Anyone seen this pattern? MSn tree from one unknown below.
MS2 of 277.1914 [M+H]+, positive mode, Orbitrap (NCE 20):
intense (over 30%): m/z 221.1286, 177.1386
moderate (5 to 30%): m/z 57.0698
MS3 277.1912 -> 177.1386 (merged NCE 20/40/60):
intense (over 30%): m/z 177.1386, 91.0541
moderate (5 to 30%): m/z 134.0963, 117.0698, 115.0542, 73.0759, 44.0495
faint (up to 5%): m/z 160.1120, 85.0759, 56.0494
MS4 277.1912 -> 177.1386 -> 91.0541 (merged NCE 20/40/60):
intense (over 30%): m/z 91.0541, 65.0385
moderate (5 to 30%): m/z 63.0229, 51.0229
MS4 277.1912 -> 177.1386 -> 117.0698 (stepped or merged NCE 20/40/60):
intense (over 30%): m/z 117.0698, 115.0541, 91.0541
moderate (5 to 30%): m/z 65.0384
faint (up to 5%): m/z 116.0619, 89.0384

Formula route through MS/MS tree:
C16H25N2O2+ -(C5H8O2)-> C11H17N2+ -(C4H10N2)-> C7H7+
C16H25N2O2+ -(C5H8O2)-> C11H17N2+ -(C2H8N2)-> C9H9+
formula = C16H24N2O2
smiles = CC(C)(C)OC(=O)N1CCNC(Cc2ccccc2)C1
name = 1-BOC-3-BENZYLPIPERAZINE
